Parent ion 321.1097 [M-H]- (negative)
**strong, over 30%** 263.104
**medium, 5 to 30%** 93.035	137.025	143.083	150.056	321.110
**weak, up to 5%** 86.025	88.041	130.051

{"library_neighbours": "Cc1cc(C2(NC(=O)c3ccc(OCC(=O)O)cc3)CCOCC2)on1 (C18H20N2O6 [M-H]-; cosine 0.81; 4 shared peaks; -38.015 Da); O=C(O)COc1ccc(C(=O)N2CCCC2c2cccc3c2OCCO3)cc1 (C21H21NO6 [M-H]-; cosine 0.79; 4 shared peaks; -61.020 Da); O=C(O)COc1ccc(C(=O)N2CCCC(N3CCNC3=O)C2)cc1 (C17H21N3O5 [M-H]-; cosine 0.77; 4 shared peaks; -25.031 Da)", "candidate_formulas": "C15H18N2O6 (+1.5 ppm), C12H22ClF3O4 (+3.4 ppm), C15H21ClF2O3 (+7.0 ppm); 60 CHNOPSFCl formulas within 10 ppm", "formula": "C15H18N2O6", "fragments": "263.104 C13H15N2O4-, 150.056 C8H8NO2-, 143.083 C6H11N2O2-, 93.035 C6H5O-, 88.041 C3H6NO2-", "smiles": "O=C(NC)C1CN(C(=O)c2ccc(OCC(=O)O)cc2)CCO1", "instrument": "Bruker timsTOF Pro 2", "collision_energy": "stepped 20/40/60 eV", "ccs": "168.6"}
